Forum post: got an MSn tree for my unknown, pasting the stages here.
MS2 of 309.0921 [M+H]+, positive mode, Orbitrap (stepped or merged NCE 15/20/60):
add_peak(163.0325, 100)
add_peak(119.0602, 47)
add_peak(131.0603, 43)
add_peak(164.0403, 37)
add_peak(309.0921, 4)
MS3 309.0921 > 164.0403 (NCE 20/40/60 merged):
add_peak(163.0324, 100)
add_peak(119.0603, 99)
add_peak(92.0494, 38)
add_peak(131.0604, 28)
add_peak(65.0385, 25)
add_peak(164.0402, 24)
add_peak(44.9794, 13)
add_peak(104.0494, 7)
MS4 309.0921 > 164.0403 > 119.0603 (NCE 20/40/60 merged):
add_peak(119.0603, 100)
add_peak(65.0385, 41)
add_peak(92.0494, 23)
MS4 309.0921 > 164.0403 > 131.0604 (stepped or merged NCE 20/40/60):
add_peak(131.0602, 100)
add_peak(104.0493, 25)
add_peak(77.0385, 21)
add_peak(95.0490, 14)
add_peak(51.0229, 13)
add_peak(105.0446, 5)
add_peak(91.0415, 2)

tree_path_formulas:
C15H13N6S+ -(C7H5N4)-> C8H8N2S+ -(CHS)-> C7H7N2+
C15H13N6S+ -(C7H5N4)-> C8H8N2S+ -(HS)-> C8H7N2+
{"formula": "C15H12N6S", "smiles": "c1ccc(-n2nnnc2SCc2nc3ccccc3[nH]2)cc1"}
